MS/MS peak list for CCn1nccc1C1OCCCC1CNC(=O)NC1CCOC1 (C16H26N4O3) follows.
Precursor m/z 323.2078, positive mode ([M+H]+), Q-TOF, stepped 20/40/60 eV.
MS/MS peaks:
> 30 %:
181.1343 [C10H17N2O+] 193.1343 [C11H17N2O+]
5–30 %:
109.0769 [C6H9N2+] 135.0924 [C8H11N2+] 236.1404 [C12H18N3O2+] 323.2083 [C16H27N4O3+]
≤ 5 %:
81.0455 [C4H5N2+] 107.0613 [C6H7N2+] 121.0765 [C7H9N2+] 147.0924 [C9H11N2+] 149.1085 [C9H13N2+] 163.1232 [C10H15N2+]
